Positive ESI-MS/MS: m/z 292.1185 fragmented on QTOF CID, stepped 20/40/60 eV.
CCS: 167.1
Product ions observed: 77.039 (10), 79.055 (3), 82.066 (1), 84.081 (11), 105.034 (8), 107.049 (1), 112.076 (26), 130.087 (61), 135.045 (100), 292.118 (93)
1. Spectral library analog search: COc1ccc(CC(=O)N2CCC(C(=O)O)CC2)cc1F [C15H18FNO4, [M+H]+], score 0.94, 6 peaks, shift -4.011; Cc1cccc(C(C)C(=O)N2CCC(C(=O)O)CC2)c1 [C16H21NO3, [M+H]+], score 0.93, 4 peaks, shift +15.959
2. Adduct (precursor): [M+H]+
3. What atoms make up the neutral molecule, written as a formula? C15H17NO5
4. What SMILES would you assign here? O=C(O)C1CCN(C(=O)Cc2ccc3c(c2)OCO3)CC1
